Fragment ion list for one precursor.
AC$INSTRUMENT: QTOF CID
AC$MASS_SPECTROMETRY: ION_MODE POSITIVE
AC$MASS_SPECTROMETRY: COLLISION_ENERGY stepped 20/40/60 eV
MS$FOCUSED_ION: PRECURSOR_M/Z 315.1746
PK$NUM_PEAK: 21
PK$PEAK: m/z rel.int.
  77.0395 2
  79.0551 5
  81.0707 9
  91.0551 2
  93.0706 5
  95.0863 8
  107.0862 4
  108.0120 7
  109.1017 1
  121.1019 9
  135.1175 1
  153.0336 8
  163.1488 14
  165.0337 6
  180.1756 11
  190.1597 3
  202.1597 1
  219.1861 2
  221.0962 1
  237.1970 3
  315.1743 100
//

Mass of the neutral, [M+H]+ basis: 315.1746 - 1.0073 = 314.1673 Da
Candidates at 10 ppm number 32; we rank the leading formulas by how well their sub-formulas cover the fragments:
C15H26N2O3S +2.9 ppm, 100%
C13H23FN6S -5.0 ppm, 86%
C16H19FN6 +5.7 ppm, 84%
C15H24ClFN4 -0.1 ppm, 83%
Result: C15H26N2O3S explains the most MS/MS signal at +2.9 ppm, RDBE 4.
Diagnostic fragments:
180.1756 C12H22N+, loss of C3H5NO3S
163.1488 C12H19+, loss of C3H8N2O3S
121.1019 C9H13+, loss of C6H14N2O3S
95.0863 C7H11+, loss of C8H16N2O3S
81.0707 C6H9+, loss of C9H18N2O3S
Parts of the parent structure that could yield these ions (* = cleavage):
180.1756 *N1CCCC1CC1CC2CCC1C2
163.1488 *CCCC(*)CC1CC2CCC1C2
121.1019 *C(*)CC1CC2CCC1C2
95.0863 *C1CC2CCC1C2
Spectrum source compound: CS(=O)(=O)NCC(=O)N1CCCC1CC1CC2CCC1C2, C15H26N2O3S.
